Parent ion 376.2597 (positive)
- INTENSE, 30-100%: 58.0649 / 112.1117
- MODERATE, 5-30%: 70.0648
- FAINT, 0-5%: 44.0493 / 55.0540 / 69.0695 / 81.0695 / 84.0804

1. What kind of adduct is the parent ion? [M+H]+
2. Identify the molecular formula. C21H33N3O3
3. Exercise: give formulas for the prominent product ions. 112.1117 C7H14N+, 84.0804 C5H10N+, 70.0648 C4H8N+, 58.0649 C3H8N+
4. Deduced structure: COc1ccc(OC)c(CC(=O)N2CCN(CC3CCCCN3C)CC2)c1
5. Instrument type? Orbitrap ID-X
6. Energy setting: 60% (normalized)
